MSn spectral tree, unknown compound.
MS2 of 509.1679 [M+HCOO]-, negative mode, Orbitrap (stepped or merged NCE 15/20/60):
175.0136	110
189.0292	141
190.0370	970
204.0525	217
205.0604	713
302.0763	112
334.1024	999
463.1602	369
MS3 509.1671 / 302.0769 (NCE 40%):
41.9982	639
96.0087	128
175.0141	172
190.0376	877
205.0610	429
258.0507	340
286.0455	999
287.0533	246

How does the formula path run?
C25H25N4O8-, minus C11H13NO3 gives C14H12N3O5-
Suggest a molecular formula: C24H24N4O6. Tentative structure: COC(=O)C(Cc1c[nH]c2ccccc12)NC(=O)Cn1cnc2cc(OC)c(OC)cc2c1=O.
